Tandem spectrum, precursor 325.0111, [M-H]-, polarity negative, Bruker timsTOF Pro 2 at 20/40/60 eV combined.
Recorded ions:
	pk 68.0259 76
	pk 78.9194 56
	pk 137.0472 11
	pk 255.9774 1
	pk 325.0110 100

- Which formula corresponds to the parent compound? C12H12BrFN4O
- Structure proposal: c1cn(CCNC(=O)c2cc(F)cc(Br)c2C)nn1
